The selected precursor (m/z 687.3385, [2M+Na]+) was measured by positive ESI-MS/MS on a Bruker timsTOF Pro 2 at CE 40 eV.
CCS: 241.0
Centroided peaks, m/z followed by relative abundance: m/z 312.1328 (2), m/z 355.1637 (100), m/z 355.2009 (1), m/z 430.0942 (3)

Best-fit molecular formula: C18H24N2O4. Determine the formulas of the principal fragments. 355.1637 C18H24N2NaO4+.
